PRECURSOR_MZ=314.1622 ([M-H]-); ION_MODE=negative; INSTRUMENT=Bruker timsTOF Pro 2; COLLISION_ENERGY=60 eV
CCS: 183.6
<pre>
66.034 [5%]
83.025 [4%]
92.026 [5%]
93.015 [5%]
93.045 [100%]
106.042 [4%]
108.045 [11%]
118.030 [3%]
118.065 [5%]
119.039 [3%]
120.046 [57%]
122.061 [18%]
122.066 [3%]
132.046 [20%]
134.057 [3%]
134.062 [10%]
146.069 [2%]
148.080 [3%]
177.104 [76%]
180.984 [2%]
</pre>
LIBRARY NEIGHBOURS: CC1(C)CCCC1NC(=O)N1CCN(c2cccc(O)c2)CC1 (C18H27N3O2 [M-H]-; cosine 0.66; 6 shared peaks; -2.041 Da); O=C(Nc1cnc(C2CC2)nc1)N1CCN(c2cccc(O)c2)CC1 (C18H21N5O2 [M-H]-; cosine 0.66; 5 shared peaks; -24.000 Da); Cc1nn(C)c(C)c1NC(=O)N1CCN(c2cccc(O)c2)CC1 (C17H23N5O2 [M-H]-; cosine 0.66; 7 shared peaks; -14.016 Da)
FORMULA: C16H21N5O2
RDBE: 9
SMILES: c1ccc(O)cc1N1CCN(C(=O)NC(C)c2cn[nH]c2)CC1
